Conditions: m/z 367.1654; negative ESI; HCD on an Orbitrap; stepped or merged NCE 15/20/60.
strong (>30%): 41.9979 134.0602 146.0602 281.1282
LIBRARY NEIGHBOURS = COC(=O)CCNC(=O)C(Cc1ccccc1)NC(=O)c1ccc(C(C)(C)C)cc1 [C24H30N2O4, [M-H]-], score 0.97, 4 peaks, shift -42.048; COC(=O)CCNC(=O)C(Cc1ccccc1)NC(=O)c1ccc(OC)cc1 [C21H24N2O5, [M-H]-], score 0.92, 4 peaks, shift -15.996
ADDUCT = [M-H]-
FORMULA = C21H24N2O4
DIAGNOSTIC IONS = 41.9979 = cyanate
CLASS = Organic acids and derivatives > Peptidomimetics > Hybrid peptides
SMILES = COC(=O)CCNC(=O)C(Cc1ccccc1)NC(=O)c1ccc(C)cc1
